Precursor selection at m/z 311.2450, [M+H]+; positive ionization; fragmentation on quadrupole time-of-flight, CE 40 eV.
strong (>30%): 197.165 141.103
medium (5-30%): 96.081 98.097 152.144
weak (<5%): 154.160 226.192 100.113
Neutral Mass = 310.2369
Precursor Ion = C16H31N4O2+
Fragments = 197.165 C11H21N2O+, 152.144 C10H18N+, 141.103 C7H13N2O+, 98.097 C6H12N+, 96.081 C6H10N+
Formula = C16H30N4O2
Rdbe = 4
Smiles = CCN1CN(C(=O)NCC2CCCN(CC(C)C)C2)CC1=O
